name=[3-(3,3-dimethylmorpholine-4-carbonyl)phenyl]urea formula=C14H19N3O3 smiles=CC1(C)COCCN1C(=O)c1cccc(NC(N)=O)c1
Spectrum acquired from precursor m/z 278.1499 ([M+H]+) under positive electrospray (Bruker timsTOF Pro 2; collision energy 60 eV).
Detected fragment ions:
mzs = [63.023, 65.039, 80.049, 90.034, 92.050, 108.044, 118.029, 120.045, 130.065, 135.055, 145.040, 146.024, 189.066]
intensities = [3, 10, 2, 100, 30, 4, 50, 4, 2, 5, 4, 49, 2]
ion = ["", "C5H5+", "C5H6N+", "C6H4N+", "C6H6N+", "C6H6NO+", "C7H4NO+", "C7H6NO+", "C9H8N+", "C7H7N2O+", "C8H5N2O+", "C8H4NO2+", "C10H9N2O2+"]
Ion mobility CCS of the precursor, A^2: 164.0
